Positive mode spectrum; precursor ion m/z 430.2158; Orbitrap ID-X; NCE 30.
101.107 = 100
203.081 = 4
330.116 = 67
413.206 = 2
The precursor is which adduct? [M+H]+
Neutral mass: 429.2086
Suggest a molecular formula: C23H31N3O3S
Top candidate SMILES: CN1CCN(C(=O)c2c(NC(=O)c3ccco3)sc3c2CCC(C(C)(C)C)C3)CC1
Putative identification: N-{6-tert-butyl-3-[(4-methyl-1-piperazinyl)carbonyl]-4,5,6,7-tetrahydro-1-benzothien-2-yl}-2-furamide
